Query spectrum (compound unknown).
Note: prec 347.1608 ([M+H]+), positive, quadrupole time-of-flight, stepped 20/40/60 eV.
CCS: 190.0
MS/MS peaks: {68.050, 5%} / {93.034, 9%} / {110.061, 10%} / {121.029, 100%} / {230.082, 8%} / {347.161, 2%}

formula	C18H22N2O5
groups	ester, amide, methoxy, benzene ring
smiles	COC(=O)CCN(C)C(=O)c1ccc(OCc2c(C)noc2C)cc1
